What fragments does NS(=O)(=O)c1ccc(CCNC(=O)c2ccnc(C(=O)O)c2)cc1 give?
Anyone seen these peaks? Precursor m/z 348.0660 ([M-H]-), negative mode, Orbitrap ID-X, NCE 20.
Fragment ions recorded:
M/Z,height
165.030,0.093
170.028,1.000
182.028,0.062
304.076,0.482
348.066,0.877
